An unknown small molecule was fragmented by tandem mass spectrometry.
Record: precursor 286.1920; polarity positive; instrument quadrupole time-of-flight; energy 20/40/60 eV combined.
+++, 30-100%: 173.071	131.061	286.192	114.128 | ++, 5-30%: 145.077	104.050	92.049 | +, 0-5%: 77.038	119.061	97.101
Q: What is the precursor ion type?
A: [M+H]+
Q: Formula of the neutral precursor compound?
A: C17H23N3O
Q: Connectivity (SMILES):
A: CCC1CCCCN1C(=O)CCc1nc2ccccc2[nH]1
